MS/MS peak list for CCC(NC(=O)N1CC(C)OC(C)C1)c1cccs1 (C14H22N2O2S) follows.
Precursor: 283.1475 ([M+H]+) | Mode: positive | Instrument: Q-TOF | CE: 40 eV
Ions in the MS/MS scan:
abundant (> 30 %): 125.042 [C7H9S+] / 97.011 [C5H5S+] | less abundant (5–30 %): 142.087 [C7H12NO2+] / 116.107 [C6H14NO+] / 98.097 [C6H12N+] / 91.055 / 84.045 [C4H6NO+] | low abundance (≤ 5 %): 127.039 / 81.070 [C6H9+]
Collision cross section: 166.7
